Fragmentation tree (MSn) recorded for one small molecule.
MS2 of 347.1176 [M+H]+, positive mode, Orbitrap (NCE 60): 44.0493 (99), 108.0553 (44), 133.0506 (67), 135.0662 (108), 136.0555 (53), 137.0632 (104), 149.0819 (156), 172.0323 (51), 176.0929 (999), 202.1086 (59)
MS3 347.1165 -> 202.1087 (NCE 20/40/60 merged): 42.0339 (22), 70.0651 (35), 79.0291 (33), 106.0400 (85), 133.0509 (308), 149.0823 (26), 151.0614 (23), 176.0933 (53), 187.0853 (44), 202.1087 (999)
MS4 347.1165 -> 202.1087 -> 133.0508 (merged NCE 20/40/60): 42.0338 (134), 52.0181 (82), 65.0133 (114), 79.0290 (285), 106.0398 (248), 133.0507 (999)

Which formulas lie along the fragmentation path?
C16H17ClFN6+ -(C6H5ClFN)-> C10H12N5+ -(C4H7N)-> C6H5N4+
1. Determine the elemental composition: C16H16ClFN6
2. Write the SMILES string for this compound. Cn1cnc2c(N3CCN(c4ccc(F)c(Cl)c4)CC3)ncnc21
